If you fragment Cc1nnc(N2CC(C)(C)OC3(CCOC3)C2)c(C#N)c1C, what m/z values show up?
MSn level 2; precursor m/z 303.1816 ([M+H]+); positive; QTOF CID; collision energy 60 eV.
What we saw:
83.049	49
91.029	30
105.045	66
119.061	46
132.059	64
133.067	46
134.072	52
144.057	31
145.071	36
146.073	43
149.083	100
158.074	37
159.090	27
161.083	76
171.083	27
172.088	27
173.084	59
187.099	52
199.099	67
